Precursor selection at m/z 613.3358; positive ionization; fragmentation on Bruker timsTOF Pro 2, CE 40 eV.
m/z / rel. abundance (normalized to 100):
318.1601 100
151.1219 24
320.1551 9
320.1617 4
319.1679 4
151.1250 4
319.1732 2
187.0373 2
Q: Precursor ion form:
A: [2M+Na]+
Q: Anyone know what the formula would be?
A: C15H25N3OS
Q: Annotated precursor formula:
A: C30H50N6NaO2S2+
Q: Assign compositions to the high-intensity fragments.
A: 151.1219 C9H15N2+
Q: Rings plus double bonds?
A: 5
Q: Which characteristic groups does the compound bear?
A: tertiary amine, urea, pyrrolidine, thiophene
Q: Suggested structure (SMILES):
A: CC(CNC(=O)N1CCC(CN(C)C)C1)c1cccs1
